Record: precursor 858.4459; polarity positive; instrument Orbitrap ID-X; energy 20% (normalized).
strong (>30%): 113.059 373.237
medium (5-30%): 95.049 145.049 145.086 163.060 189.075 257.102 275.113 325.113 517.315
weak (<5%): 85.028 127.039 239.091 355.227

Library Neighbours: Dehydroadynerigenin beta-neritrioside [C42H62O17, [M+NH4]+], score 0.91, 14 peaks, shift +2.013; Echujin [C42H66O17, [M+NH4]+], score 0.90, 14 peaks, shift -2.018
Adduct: [M+NH4]+
Formula: C42H64O17
Fragments: 517.315 C30H45O7+, 373.237 C23H33O4+, 325.113 C12H21O10+, 163.060 C6H11O5+, 145.086 C7H13O3+, 145.049 C6H9O4+, 113.059 C6H9O2+, 95.049 C6H7O+
Class: Organic oxygen compounds > Organooxygen compounds > Carbohydrates and carbohydrate conjugates
Np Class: Terpenoids / Steroids
Smiles: COC1CC(OC2CCC3(C)C(CCC45CCC(C6=CC(=O)OC6)C(C)(CCC43)C5=O)C2)OC(C)C1OC1OC(COC2OC(CO)C(O)C(O)C2O)C(O)C(O)C1O
Reported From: Nerium oleander
